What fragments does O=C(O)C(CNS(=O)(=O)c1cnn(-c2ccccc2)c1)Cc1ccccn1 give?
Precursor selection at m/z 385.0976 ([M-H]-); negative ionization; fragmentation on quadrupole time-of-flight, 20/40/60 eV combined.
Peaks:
**+++ (over 30%)** 222.034 [C9H8N3O2S-]	385.097 [C18H17N4O4S-]	143.061 [C9H7N2-]
**++ (5 to 30%)** 77.965 [NO2S-]	92.050 [C6H6N-]
**+ (up to 5%)** 195.023 [C8H7N2O2S-]	116.051 [C8H6N-]	147.057	141.046 [C9H5N2-]
Collision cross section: 187.5
